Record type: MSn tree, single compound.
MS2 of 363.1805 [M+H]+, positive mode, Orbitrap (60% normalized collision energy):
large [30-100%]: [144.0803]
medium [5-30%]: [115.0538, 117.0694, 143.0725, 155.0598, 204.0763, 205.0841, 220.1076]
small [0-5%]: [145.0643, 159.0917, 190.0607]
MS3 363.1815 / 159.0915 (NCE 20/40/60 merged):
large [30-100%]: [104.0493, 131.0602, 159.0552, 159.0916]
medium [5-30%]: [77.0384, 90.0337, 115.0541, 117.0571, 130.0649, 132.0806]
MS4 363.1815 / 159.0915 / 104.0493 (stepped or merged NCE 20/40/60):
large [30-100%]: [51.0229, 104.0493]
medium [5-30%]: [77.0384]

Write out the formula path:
C21H23N4O2+, minus C11H12N2O2 gives C10H11N2+, minus C3H5N gives C7H6N+
Suggest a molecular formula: C21H22N4O2
Assigned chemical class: Indoles and derivatives / Indoles
Structural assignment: Cc1noc2nc(C(C)C)cc(C(=O)NCCc3c[nH]c4ccccc34)c12
